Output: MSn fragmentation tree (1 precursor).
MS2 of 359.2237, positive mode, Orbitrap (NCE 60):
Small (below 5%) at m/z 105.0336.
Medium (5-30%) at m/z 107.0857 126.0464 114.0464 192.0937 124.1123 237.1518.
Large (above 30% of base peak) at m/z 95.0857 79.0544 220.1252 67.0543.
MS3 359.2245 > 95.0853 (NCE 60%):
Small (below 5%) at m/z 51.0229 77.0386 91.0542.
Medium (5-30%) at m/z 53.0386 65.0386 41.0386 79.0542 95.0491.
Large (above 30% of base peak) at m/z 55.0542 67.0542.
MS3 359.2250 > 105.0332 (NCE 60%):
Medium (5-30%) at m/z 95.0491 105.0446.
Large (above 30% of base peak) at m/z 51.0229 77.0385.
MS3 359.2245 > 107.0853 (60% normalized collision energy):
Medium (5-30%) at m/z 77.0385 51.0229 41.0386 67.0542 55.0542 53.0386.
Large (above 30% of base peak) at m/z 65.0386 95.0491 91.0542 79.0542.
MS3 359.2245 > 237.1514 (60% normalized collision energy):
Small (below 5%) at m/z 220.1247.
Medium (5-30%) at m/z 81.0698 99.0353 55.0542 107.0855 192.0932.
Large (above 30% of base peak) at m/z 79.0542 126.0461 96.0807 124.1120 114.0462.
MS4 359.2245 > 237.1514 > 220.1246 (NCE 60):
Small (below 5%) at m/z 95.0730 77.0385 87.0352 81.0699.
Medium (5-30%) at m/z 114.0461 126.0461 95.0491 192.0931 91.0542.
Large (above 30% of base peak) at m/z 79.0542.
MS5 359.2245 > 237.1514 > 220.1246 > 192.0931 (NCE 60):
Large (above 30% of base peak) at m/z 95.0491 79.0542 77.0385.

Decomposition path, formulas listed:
C20H28FN4O+ -(C13H17FN4O)-> C7H11+
C20H28FN4O+ -(C13H23FN4)-> C7H5O+
C20H28FN4O+ -(C12H17FN4O)-> C8H11+
C20H28FN4O+ -(C8H10O)-> C12H18FN4+ -(H3N)-> C12H15FN3+ -(C2H4)-> C10H11FN3+
{"adduct": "[M+H]+", "formula": "C20H27FN4O", "smiles": "O=C(NC12CCCC1N(c1cc(F)ncn1)CCC2)C1CC2CCCC21"}
